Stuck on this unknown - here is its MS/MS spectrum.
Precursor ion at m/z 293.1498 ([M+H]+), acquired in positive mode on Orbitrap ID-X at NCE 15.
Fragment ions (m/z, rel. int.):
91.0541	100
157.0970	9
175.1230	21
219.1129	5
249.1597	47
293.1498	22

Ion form [M+H]+; neutral M computed as 293.1498 - 1.0073 = 292.1425.
5 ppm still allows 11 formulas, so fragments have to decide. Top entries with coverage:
C15H20N2O4 +0.7 ppm, 100%
C8H20N8O2S -1.6 ppm, 63%
C16H16N6 -3.8 ppm, 67%
C9H21N6O3P +4.3 ppm, 74%
C18H19F3 -4.7 ppm, 55%
C15H20N2O4 explains the most fragment signal, so it is taken as the formula (+0.7 ppm, 7 rings plus double bonds).
Sub-formulas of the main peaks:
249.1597 C14H21N2O2+, loss of carbon dioxide (CO2)
219.1129 C12H15N2O2+, loss of C3H6O2 (methyl acetate or propionic acid)
175.1230 C11H15N2+, loss of C4H6O4
157.0970 C7H13N2O2+, loss of C8H8O2
91.0541 C7H7+, loss of C8H14N2O4; benzyl/tropylium
Substructure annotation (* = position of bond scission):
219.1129 *C1CNCCN1C(=O)OCc1ccccc1
157.0970 *N1CCNCC1C(=O)OCC
91.0541 *Cc1ccccc1
The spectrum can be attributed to 1-Benzyl 2-ethyl piperazine-1,2-dicarboxylate, C15H20N2O4, CCOC(=O)C1CNCCN1C(=O)OCc1ccccc1.
